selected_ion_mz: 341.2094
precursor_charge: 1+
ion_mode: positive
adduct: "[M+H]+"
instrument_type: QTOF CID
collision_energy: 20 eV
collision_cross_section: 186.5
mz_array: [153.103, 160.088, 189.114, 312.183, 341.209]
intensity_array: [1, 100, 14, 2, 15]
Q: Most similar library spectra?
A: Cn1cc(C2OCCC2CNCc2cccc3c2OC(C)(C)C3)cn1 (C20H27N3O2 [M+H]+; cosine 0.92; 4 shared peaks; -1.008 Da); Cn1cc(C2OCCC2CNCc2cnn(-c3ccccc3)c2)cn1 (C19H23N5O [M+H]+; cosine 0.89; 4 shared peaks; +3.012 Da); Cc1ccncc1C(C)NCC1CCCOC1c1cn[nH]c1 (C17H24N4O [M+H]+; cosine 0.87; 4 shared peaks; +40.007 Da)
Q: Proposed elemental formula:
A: C18H24N6O
Q: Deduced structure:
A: Cc1nn(C)c2ncc(CNCC3CCCOC3c3ccn[nH]3)cc12
